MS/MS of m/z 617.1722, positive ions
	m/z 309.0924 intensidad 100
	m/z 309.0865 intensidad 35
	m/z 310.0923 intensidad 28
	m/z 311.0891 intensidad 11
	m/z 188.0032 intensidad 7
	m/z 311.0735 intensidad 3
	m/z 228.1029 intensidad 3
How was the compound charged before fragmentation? [2M+H]+. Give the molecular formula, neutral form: C14H16N2O4S. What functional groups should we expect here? amide; sulfonamide; benzene ring; furan. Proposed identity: N-(4-ethylphenyl)-5-methyl-4-sulfamoylfuran-2-carboxamide. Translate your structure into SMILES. CCc1ccc(NC(=O)c2cc(S(N)(=O)=O)c(C)o2)cc1. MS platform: Bruker timsTOF Pro 2. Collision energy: 40 eV.
